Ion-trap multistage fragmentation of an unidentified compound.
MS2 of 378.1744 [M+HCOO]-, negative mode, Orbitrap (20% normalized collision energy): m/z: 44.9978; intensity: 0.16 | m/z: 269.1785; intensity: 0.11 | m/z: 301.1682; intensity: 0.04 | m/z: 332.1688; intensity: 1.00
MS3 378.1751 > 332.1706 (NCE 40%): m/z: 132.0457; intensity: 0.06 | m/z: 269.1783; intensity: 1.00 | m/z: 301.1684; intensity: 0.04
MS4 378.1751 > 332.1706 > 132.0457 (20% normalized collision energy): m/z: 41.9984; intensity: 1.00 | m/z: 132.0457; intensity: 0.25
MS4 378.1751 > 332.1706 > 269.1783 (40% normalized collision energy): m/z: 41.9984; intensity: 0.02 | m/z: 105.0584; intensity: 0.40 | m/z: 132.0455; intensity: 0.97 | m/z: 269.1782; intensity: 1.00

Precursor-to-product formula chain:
C20H28NO4S- -(CH2O2)-> C19H26NO2S- -(C11H20OS)-> C8H6NO-
C20H28NO4S- -(CH2O2)-> C19H26NO2S- -(CH3OS)-> C18H23NO-
FORMULA	C19H27NO2S
SMILES	C[S+]([O-])Cc1cccc(NC(=O)C2CCC3CCCCC3C2)c1
